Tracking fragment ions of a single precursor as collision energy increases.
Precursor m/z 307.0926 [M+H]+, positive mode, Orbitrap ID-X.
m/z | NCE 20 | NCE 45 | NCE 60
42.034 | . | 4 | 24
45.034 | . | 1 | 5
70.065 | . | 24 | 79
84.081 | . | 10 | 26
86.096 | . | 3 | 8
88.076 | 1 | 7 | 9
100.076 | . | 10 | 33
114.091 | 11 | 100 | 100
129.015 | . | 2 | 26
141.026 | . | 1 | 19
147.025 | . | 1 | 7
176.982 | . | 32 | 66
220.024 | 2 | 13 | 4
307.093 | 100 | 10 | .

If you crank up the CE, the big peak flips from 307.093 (C12H17F2N2O3S+) to 114.091 (C6H12NO+).
Which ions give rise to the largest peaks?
220.024 C8H8F2NO2S+, 176.982 C6H3F2O2S+, 114.091 C6H12NO+, 100.076 C5H10NO+, 84.081 C5H10N+, 70.065 C4H8N+, 42.034 C2H4N+
Which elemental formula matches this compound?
C12H16F2N2O3S
Structure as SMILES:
O=S(=O)(NCCN1CCOCC1)c1c(F)cccc1F
